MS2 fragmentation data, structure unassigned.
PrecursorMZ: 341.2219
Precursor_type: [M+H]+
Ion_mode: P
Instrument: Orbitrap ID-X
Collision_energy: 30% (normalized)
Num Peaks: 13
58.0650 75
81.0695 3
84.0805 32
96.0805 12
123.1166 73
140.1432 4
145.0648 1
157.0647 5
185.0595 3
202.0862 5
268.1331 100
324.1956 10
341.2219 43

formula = C21H28N2O2
smiles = CC1(C)CC(NC(=O)COc2ccc3ccccc3c2)CC(C)(C)N1
